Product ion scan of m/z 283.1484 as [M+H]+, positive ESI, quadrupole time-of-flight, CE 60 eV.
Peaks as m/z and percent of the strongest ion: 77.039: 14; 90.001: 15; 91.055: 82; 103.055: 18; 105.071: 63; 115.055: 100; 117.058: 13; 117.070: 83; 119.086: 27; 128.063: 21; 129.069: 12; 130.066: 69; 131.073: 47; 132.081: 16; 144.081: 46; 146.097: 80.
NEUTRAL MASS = 282.1402
FRAGMENTS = 146.097 C10H12N+, 144.081 C10H10N+, 131.073 C9H9N+, 130.066 C9H8N+, 117.070 C9H9+, 115.055 C9H7+, 105.071 C8H9+, 91.055 C7H7+
DIAGNOSTIC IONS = 91.055 = benzyl/tropylium
FORMULA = C14H22N2O2S
SMILES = c12ccccc1CN(CCNS(=O)(=O)CCC)CC2
